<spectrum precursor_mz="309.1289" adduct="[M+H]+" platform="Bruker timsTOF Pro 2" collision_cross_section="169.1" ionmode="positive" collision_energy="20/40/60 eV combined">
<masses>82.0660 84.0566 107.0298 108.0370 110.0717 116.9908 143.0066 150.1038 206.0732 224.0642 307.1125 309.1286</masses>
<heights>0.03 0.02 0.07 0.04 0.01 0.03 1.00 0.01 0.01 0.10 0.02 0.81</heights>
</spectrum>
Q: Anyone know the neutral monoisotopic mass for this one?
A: 308.1204
Q: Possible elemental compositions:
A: C14H25ClO3S (+1.1 ppm), C11H20N2O8 (-1.1 ppm), C12H21FN2O4S (+3.3 ppm), C15H18ClFN4 (+4.0 ppm); 41 CHNOPSFCl formulas within 10 ppm
Q: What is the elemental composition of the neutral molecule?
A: C15H18ClFN4
Q: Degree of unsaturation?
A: 8
Q: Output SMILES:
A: Cn1cnnc1C1CCN(Cc2ccc(Cl)cc2F)CC1
Q: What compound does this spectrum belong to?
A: 1-[(4-chloro-2-fluorophenyl)methyl]-4-(4-methyl-4H-1,2,4-triazol-3-yl)piperidine
